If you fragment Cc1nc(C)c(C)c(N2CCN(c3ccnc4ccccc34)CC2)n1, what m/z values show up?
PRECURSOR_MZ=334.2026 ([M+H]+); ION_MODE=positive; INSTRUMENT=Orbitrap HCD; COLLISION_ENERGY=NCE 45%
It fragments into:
143.0727/7,164.1182/6 C9H14N3+,171.0916/28 C11H11N2+,190.1340/100 C11H16N3+,191.1293/3 C10H15N4+,334.2033/7 C20H24N5+
